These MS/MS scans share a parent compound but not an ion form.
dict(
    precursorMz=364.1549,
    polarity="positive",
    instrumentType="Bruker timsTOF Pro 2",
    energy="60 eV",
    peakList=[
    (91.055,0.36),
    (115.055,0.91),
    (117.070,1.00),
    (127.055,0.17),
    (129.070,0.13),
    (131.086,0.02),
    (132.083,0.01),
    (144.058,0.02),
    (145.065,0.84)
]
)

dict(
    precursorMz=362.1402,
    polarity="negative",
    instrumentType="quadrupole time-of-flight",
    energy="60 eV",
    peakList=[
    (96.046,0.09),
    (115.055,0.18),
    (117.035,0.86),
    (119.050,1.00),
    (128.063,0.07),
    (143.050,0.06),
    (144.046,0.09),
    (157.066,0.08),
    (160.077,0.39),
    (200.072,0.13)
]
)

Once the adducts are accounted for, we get 363.1476 from 364.1549 as [M+H]+; 363.1475 from 362.1402 as [M-H]-.
Assigned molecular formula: C22H21NO4. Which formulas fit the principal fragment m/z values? from the [M+H]+ precursor, 145.065 C10H9O+, 127.055 C10H7+, 117.070 C9H9+, 115.055 C9H7+, 91.055 C7H7+. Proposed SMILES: CC(NC(=O)CC1(C(=O)O)Cc2ccccc2C1)c1cc2ccccc2o1.
